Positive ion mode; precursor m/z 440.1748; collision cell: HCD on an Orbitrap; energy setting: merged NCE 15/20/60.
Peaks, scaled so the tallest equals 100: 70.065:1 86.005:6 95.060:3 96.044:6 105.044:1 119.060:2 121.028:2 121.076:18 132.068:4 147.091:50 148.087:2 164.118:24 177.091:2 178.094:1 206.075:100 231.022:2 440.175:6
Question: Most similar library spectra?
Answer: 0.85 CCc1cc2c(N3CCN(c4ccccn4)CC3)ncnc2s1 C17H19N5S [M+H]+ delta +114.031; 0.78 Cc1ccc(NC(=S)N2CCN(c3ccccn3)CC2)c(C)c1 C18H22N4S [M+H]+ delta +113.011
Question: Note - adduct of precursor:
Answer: [M+H]+
Question: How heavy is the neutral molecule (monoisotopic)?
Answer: 439.1678
Question: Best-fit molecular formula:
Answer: C22H25N5O3S
Question: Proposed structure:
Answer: CCOC(=O)c1[nH]c2ccc(OC)cc2c1NC(=S)N1CCN(c2ccccn2)CC1
Question: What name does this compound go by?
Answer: ETHYL 5-METHOXY-3-{[4-(PYRIDIN-2-YL)PIPERAZINE-1-CARBOTHIOYL]AMINO}-1H-INDOLE-2-CARBOXYLATE
